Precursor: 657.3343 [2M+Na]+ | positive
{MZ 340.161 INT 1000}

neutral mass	317.1715
formula	C15H22F3N3O
precursor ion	C30H44F6N6NaO2+
instrument	Bruker timsTOF Pro 2
collision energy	20/40/60 eV combined
ccs	267.2
